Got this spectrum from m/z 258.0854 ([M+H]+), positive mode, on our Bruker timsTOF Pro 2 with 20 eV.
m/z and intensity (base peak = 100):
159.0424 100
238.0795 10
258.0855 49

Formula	C11H10F3N3O
Smiles	Cc1noc(NCc2cccc(C(F)(F)F)c2)n1
Name	3-methyl-N-{[3-(trifluoromethyl)phenyl]methyl}-1,2,4-oxadiazol-5-amine
